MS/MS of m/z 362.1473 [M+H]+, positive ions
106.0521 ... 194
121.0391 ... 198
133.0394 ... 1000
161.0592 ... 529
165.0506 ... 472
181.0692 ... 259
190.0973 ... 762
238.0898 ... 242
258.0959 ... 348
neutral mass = 361.1402
candidate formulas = C19H18F3N3O (-0.5 ppm), C10H25Cl2N7O3 (+1.2 ppm), C12H24FNO10 (+4.4 ppm); 38 CHNOPSFCl formulas within 5 ppm
formula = C19H18F3N3O
fragments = 258.0959 C15H12F2N2+; 190.0973 C10H12N3O+; 181.0692 C10H9F2N+; 165.0506 C10H7F2+; 133.0394 C7H5N2O+
smiles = FC(F)(F)c1cccc2c1CN(c1ccc(C(=O)NC3CC3)cn1)CC2
instrument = Orbitrap ID-X
collision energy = NCE 60
